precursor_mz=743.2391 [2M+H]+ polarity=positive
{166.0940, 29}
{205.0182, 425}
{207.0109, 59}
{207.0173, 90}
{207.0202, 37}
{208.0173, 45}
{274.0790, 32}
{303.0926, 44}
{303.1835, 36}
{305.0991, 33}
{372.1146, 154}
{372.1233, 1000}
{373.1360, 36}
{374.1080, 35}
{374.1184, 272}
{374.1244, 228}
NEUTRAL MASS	371.1149
FORMULA	C18H18ClN5O2
RDBE	12
NAME	1-[1-(4-chlorophenyl)-1H-pyrazole-4-carbonyl]-4-[(1,2-oxazol-3-yl)methyl]piperazine
SMILES	O=C(c1cnn(-c2ccc(Cl)cc2)c1)N1CCN(Cc2ccon2)CC1
INSTRUMENT	Bruker timsTOF Pro 2
COLLISION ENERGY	40 eV
